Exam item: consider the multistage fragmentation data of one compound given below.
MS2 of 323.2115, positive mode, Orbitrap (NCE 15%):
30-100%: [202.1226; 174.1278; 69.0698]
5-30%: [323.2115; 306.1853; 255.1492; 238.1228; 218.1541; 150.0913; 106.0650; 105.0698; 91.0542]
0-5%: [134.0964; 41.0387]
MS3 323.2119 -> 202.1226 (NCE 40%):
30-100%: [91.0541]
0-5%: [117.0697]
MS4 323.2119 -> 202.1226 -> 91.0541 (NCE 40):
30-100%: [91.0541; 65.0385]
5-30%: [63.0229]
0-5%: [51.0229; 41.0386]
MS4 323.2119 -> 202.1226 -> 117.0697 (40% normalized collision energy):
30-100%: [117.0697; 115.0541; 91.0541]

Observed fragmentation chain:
C21H27N2O+ -(C8H11N)-> C13H16NO+ -(C6H9NO)-> C7H7+
C21H27N2O+ -(C8H11N)-> C13H16NO+ -(C4H7NO)-> C9H9+
Which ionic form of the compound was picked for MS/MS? [M+H]+. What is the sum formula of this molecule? C21H26N2O. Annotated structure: C1CC1C(C)N(Cc1ccccc1)C(=O)CC(N)c1ccccc1.
